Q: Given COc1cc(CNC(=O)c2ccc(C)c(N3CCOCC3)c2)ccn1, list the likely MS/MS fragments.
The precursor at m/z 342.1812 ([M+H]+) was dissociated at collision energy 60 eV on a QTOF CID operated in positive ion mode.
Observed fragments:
strong (>30%): 91.0547 117.0584 118.0652 132.0813 176.1076
medium (5-30%): 77.0394 79.0551 80.0504 94.0657 105.0703 106.0666 110.0605 119.0728 120.0808 123.0624 130.0658 131.0733 134.0969 146.0603 146.0971
CCS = 193.6
